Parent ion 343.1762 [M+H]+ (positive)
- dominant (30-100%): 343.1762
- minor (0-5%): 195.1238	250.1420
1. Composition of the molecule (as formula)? C18H22N4O3
2. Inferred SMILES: CC(Oc1ccccc1)C(=O)NCc1nccc(N2CCOCC2)n1
3. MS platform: Orbitrap ID-X
4. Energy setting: NCE 20%
